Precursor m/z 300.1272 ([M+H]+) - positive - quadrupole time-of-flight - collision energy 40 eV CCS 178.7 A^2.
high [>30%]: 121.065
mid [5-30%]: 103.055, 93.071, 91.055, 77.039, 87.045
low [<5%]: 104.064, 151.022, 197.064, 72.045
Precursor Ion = C14H22NO4S+
Formula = C14H21NO4S
Groups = amide; methoxy; benzene ring
Smiles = CCS(=O)(=O)c1ccc(C(C)NC(=O)CCOC)cc1
Name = N-{1-[4-(ethanesulfonyl)phenyl]ethyl}-3-methoxypropanamide
